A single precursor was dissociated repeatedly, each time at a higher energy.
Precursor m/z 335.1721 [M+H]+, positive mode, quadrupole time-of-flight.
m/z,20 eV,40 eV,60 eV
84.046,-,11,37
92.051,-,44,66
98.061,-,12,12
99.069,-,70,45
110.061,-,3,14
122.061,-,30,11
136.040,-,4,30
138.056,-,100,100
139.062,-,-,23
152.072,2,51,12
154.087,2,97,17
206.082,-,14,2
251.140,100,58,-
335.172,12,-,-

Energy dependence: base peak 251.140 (C13H19N2O3+) at low CE -> 138.056 (C7H8NO2+) at high CE.
- Note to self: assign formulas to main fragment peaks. 251.140 C13H19N2O3+; 206.082 C11H12NO3+; 154.087 C8H12NO2+; 152.072 C8H10NO2+; 138.056 C7H8NO2+; 136.040 C7H6NO2+; 122.061 C7H8NO+; 110.061 C6H8NO+
- Composition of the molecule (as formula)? C16H22N4O4
- What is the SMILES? COc1ccnc(CN2CCOC(C)C2c2nc(C)no2)c1OC
- Can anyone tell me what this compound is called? (2R,3S)-4-[(3,4-dimethoxypyridin-2-yl)methyl]-2-methyl-3-(3-methyl-1,2,4-oxadiazol-5-yl)morpholine
